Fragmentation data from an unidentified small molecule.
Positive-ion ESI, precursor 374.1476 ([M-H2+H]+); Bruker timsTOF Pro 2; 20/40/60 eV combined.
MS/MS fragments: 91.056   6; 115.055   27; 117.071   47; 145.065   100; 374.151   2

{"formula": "C20H20F3N3O", "name": "1-(2,3-dihydro-1H-indene-4-carbonyl)-4-[5-(trifluoromethyl)pyridin-2-yl]piperazine", "smiles": "O=C(c1cccc2c1CCC2)N1CCN(c2ccc(C(F)(F)F)cn2)CC1"}
